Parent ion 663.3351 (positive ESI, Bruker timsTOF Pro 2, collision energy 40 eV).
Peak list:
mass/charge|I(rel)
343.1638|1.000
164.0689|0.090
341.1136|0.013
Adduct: [2M+Na]+
Formula: C17H24N2O4
Rdbe: 7
Groups: amide; alcohol; methoxy; benzene ring; piperidine
Smiles: COc1ccc(CN(C)C(=O)C2(O)CCCN(C(C)=O)C2)cc1
